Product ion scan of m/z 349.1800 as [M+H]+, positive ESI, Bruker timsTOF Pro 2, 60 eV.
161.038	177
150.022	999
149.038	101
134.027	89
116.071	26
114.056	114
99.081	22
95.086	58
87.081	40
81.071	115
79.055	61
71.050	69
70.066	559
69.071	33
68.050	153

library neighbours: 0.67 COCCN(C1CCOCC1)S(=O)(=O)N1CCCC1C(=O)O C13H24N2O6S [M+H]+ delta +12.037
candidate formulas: C15H28N2O5S (+2.4 ppm), C8H23ClF2N10O (+4.1 ppm), C11H19F3N10 (-5.5 ppm), C13H25ClF4N4 (+6.7 ppm), C19H28N2S2 (+9.6 ppm); 51 CHNOPSFCl formulas within 10 ppm
formula: C15H28N2O5S
diagnostic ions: 70.066 = pyrrolinium (proline/pyrrolidine immonium)
rdbe: 3
smiles: CC(C)(C)C1OCCCC1CNS(=O)(=O)N1CCCC1C(=O)O
